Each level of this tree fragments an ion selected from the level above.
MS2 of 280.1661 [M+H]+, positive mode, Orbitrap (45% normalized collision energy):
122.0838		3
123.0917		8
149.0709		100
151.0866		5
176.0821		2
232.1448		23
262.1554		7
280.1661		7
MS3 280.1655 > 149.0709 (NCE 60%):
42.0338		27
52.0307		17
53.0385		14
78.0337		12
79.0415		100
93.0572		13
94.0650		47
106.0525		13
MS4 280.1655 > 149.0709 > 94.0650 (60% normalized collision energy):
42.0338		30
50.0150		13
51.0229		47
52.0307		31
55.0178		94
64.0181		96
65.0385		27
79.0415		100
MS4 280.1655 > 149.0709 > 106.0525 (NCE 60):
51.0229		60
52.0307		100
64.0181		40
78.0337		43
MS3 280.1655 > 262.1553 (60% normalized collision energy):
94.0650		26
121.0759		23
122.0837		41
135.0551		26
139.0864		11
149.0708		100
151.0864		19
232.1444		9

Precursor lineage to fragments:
C14H22N3O3+ -(C6H13NO2)-> C8H9N2O+ -(C2HNO)-> C6H8N+
C14H22N3O3+ -(C6H13NO2)-> C8H9N2O+ -(C2H3O)-> C6H6N2+
C14H22N3O3+ -(H2O)-> C14H20N3O2+
MolecularFormula: C14H21N3O3. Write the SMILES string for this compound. CN(C)c1ccc(C(=O)NCC2(O)CCOCC2)cn1.
